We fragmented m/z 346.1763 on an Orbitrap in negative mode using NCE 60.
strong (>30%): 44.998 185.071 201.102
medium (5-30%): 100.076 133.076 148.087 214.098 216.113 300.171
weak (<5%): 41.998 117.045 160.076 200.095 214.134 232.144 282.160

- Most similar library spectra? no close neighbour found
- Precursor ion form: [M+HCOO]-
- Possible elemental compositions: C12H24ClN7 (-0.2 ppm), C10H20FN9O (+2.0 ppm), C17H23N3O2 (-3.1 ppm), C8H25FN7O2P (-3.5 ppm); 7 CHNOPSFCl formulas within 5 ppm
- Elemental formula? C17H23N3O2
- Annotated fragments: 216.113 C12H14N3O-, 201.102 C12H13N2O-, 185.071 C11H9N2O-, 148.087 C8H10N3-, 133.076 C8H9N2-
- Key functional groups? amide, benzene ring
- Top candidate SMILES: CCCCC(=O)NN=C(C)c1cccc(NC(=O)C2CC2)c1
